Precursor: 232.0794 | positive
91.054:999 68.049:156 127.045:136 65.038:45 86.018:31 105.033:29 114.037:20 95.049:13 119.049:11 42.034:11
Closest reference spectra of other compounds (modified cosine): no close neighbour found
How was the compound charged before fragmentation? [M]+
From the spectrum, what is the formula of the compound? C13H14NOS+
PRECURSOR_FORMULA: C13H14NOS+
Major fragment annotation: 127.045 C6H9NS+; 91.054 C7H7+
Which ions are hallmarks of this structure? 105.033 = benzoyl
To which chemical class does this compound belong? Carbonyl compounds
Name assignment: Alagebrium
Proposed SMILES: Cc1sc[n+](CC(=O)c2ccccc2)c1C
Instrument: Orbitrap ID-X
CE: NCE 60
